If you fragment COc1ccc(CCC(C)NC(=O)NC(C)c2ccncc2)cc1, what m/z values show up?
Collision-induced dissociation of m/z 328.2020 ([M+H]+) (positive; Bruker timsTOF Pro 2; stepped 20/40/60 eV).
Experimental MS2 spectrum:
mz[328.2027]=100 (C19H26N3O2+)
mz[149.0719]=54 (C8H9N2O+)
mz[134.0483]=13 (C7H6N2O+)
mz[80.0509]=11 (C5H6N+)
mz[106.0664]=8 (C7H8N+)
mz[107.0686]=7
mz[106.0535]=7 (C6H6N2+)
mz[180.1390]=7 (C11H18NO+)
mz[79.0428]=6 (C5H5N+)
mz[108.0689]=5 (C6H8N2+)
Collision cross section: 178.1
